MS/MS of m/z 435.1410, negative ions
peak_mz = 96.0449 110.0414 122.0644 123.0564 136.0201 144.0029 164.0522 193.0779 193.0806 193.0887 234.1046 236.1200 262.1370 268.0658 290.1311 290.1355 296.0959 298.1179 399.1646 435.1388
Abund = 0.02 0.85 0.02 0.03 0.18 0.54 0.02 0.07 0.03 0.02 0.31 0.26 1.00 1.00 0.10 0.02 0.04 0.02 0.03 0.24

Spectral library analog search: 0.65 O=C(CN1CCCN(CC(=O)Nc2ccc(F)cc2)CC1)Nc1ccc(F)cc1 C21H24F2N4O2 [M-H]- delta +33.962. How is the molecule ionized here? [M-H]-. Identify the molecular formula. C21H23ClF2N4O2. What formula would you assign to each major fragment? 268.0658 C12H12ClFN3O-, 234.1046 C12H13FN3O-, 110.0414 C6H5FN-. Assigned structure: CC(C(=O)Nc1ccc(F)cc1Cl)N1CCN(CC(=O)Nc2cccc(F)c2)CC1. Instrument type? Bruker timsTOF Pro 2. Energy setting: 40 eV. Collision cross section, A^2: 200.0.
